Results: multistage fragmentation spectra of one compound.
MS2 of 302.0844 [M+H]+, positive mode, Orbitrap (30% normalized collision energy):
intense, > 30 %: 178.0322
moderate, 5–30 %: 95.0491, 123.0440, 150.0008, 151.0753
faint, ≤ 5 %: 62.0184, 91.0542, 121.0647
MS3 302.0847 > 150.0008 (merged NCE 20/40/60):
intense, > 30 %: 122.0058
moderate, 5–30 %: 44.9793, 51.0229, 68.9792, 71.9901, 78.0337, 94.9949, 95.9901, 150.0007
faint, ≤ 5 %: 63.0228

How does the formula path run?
C16H16NO3S+ -(C9H12O2)-> C7H4NOS+
- Composition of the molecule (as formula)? C16H15NO3S
- Inferred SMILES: COc1ccccc1OCCSc1nc2ccccc2o1
